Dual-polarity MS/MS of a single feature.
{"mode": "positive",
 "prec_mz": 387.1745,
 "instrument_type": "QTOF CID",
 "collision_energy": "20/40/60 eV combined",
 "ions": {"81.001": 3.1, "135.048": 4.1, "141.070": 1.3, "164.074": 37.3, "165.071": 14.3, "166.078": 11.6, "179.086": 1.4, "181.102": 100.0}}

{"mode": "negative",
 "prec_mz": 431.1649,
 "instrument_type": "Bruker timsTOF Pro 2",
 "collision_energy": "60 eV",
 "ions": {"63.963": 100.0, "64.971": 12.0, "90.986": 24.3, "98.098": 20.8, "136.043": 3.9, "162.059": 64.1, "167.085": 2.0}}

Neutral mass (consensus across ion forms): 386.1672 from 387.1745 as [M+H]+, 386.1667 from 431.1649 as [M+HCOO]-
{"formula": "C21H26N2O3S", "fragments": "from the [M+H]+ precursor, 181.102 C14H13+; 166.078 C13H10+; 165.071 C13H9+; 164.074 C6H14NO2S+; 135.048 C5H11O2S+", "smiles": "Cc1cc(CNC(=O)N2CCS(=O)(=O)CC(C)C2)ccc1-c1ccccc1"}
